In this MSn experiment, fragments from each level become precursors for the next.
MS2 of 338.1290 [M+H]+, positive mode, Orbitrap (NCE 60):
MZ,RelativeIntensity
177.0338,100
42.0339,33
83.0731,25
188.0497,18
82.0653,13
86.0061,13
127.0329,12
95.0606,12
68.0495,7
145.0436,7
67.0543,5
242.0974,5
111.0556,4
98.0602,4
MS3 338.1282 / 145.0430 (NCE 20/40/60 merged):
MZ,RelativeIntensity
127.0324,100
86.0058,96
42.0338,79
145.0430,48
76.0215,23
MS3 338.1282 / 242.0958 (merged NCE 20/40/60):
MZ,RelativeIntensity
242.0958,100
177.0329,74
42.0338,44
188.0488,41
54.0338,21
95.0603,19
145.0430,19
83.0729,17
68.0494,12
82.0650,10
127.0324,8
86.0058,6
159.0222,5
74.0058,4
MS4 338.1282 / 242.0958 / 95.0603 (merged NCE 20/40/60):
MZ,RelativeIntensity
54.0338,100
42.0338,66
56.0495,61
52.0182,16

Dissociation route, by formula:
C14H20N5O3S+, minus C4H4N2O gives C10H16N3O2S+, minus C5H9NO2S gives C5H7N2+
1. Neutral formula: C14H19N5O3S
2. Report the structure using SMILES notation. Cc1nc(S(=O)(=O)N2CCCC(Oc3ncccn3)C2)cn1C
